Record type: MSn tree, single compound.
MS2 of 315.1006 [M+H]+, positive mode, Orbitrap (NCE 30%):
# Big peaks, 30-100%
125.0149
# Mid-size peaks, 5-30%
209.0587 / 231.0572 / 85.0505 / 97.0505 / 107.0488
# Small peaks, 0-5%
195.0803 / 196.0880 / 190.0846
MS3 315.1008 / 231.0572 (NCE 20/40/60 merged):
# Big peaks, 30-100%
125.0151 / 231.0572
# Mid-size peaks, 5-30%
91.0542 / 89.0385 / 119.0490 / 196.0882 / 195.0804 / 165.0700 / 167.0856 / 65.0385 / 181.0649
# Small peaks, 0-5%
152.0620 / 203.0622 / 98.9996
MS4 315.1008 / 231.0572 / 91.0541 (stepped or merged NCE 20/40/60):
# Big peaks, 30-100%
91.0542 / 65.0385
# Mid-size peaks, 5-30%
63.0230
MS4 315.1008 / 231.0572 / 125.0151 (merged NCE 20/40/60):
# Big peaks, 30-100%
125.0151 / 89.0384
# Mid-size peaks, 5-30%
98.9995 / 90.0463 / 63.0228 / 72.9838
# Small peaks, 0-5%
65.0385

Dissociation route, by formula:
C16H16ClN4O+, minus C2H4N4 gives C14H12ClO+, minus C7H5ClO gives C7H7+
C16H16ClN4O+, minus C2H4N4 gives C14H12ClO+, minus C7H6O gives C7H6Cl+
Which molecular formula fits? C16H15ClN4O. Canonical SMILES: c1n[nH]c(NCc2ccccc2OCc2cccc(Cl)c2)n1. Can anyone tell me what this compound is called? N-{2-[(3-chlorobenzyl)oxy]benzyl}-1H-1,2,4-triazol-3-amine.
